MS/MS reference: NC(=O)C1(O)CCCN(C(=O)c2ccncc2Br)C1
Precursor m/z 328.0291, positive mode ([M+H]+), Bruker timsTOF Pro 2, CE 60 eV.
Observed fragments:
intense, >30% at m/z 157.960.
moderate, 5-30% at m/z 156.953; 155.945; 147.056; 128.934; 79.042; 78.035.
CCS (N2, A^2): 165.0
